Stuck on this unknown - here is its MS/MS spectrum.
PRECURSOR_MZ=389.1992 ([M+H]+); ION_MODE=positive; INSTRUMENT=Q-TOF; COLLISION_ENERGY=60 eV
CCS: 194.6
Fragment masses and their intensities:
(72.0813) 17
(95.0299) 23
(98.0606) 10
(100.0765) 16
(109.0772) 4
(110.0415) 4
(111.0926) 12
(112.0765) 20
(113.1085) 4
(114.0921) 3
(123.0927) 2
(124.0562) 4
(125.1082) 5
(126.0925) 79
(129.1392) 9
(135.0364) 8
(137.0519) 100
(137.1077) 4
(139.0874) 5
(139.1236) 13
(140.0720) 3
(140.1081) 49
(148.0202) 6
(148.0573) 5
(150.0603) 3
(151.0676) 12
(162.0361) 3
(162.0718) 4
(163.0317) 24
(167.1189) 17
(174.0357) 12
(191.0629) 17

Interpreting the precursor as [M+H]+ gives M = 389.1992 - 1.0073, i.e. 388.1919 Da.
Tolerance 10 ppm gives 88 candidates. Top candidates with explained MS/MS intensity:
C13H25FN10OS +0.4 ppm, 98%
C21H29N2O3P +0.9 ppm, 90%
C20H25FN4O3 +2.2 ppm, 98%
Result: C20H25FN4O3 (+2.2 ppm, RDBE 10). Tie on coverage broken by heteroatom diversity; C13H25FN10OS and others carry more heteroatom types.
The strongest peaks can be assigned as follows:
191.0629 C10H8FN2O+, loss of C10H18N2O2
163.0317 C8H4FN2O+, loss of C12H22N2O2
140.1081 C8H14NO+, loss of C12H12FN3O2
137.0519 C7H6FN2+, loss of C13H20N2O3
126.0925 C7H12NO+, loss of C13H14FN3O2
112.0765 C6H10NO+, loss of C14H16FN3O2
95.0299 C6H4F+, loss of C14H22N4O3
Fragment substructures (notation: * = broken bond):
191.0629 *CCc1nc(-c2ccc(F)cc2)no1
163.0317 *c1nc(-c2ccc(F)cc2)no1
140.1081 *CCN(CC)C(=O)C(*)(C)C
126.0925 *CN(CC)C(=O)C(*)(C)C
Spectrum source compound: CCN1CCN(C(=O)CCCc2nc(-c3ccc(F)cc3)no2)C(C)(C)C1=O, C20H25FN4O3.
